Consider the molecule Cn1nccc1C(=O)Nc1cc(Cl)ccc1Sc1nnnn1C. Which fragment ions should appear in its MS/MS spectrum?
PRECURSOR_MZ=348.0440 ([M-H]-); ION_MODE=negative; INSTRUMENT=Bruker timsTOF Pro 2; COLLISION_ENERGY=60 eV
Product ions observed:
WEAK (≤ 5 %): 113.018 119.991 [C6H2NS-] 146.007 218.979. MEDIUM (5–30 %): 135.998 156.976 167.968 [C7H3ClNS-] 181.971 245.991 [C11H5ClN3S-]. STRONG (> 30 %): 147.986 [C7H2NOS-] 183.963 [C7H3ClNOS-].
